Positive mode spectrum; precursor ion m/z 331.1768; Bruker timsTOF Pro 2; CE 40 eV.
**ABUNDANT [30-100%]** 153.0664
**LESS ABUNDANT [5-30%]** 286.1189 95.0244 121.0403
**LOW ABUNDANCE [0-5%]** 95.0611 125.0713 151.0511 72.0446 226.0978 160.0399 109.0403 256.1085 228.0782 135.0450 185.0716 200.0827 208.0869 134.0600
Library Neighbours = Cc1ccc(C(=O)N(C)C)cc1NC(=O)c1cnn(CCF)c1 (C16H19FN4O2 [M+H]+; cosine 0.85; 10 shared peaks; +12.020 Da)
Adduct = [M+H]+
Candidate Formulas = C17H22N4O3 (+1.0 ppm), C9H26N6O5S (+3.0 ppm), C16H26O7 (+5.1 ppm), C11H24F2N4O5 (-5.9 ppm), C17H25ClF2N2 (+6.3 ppm); 41 CHNOPSFCl formulas within 10 ppm
Formula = C17H22N4O3
Fragments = 286.1189 C15H16N3O3+, 153.0664 C7H9N2O2+, 95.0244 C4H3N2O+
Smiles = COCCn1cc(C(=O)Nc2cc(C(=O)N(C)C)ccc2C)cn1
Name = N-[5-(dimethylcarbamoyl)-2-methylphenyl]-1-(2-methoxyethyl)-1H-pyrazole-4-carboxamide
